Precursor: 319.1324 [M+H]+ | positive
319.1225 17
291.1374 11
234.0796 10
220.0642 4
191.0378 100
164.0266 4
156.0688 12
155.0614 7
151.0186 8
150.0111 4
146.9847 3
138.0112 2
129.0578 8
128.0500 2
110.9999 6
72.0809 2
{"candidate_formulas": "C16H19ClN4O (+1.2 ppm), C9H15F5N6O (+7.5 ppm), C12H23N4O2PS (-8.8 ppm); 58 CHNOPSFCl formulas within 10 ppm", "formula": "C16H19ClN4O", "fragments": "291.1374 C15H20ClN4+; 191.0378 C10H8ClN2+; 156.0688 C10H8N2+", "neutral_losses": "CO (carbon monoxide) to 291.1374", "smiles": "c1cc(CN2CCCN(C)C(=O)C2)nn1-c1ccc(Cl)cc1", "instrument": "Bruker timsTOF Pro 2", "collision_energy": "stepped 20/40/60 eV", "ccs": "173.0"}
